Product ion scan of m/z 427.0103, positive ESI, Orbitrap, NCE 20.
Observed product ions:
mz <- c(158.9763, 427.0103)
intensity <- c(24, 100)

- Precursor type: [M+H]+
- What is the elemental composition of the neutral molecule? C18H16Cl2N2O2S2
- Inferred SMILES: O=S1(=O)CC2N=C(SCc3c(Cl)cccc3Cl)N(c3ccccc3)C2C1
